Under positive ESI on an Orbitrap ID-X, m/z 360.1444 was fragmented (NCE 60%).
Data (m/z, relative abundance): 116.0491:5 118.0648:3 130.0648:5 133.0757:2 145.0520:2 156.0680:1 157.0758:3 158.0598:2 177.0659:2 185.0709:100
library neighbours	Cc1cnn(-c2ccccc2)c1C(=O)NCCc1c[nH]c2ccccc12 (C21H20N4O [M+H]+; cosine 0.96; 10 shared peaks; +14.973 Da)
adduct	[M+H]+
neutral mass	359.1382
formula	C20H17N5O2
smiles	Cc1c(C(=O)NCc2nccnc2-c2ccco2)cnn1-c1ccccc1
